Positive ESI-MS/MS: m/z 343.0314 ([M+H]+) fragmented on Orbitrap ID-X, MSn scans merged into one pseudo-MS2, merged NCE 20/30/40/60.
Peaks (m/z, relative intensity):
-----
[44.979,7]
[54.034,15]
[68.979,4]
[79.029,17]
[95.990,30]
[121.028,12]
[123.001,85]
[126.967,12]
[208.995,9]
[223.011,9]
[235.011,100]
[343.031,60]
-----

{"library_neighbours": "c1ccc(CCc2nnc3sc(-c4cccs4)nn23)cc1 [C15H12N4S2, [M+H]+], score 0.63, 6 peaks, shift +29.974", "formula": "C15H10N4O2S2", "rdbe": "13", "smiles": "c1csc(-c2nn3c(C4COc5ccccc5O4)nnc3s2)c1"}
